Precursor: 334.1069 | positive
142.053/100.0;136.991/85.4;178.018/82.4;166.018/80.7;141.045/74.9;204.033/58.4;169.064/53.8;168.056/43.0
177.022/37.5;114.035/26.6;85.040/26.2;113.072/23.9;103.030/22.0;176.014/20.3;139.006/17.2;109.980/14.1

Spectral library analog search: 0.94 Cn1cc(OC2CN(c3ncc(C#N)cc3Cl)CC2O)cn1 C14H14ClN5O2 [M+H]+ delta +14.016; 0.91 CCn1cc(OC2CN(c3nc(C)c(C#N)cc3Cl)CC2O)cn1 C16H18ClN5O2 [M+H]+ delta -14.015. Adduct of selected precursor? [M+H]+. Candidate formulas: C15H16ClN5O2 (+1.1 ppm), C11H14F3N7S (+3.8 ppm), C18H14F3NO2 (+5.9 ppm), C16H19N3OS2 (+8.0 ppm), C11H20N5O3PS (-8.5 ppm); 74 CHNOPSFCl formulas within 10 ppm. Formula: C15H16ClN5O2. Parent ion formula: C15H17ClN5O2+. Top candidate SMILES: CCn1cc(OC2CN(c3ncc(C#N)cc3Cl)CC2O)cn1. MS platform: Bruker timsTOF Pro 2. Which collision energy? 60 eV. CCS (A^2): 186.4.
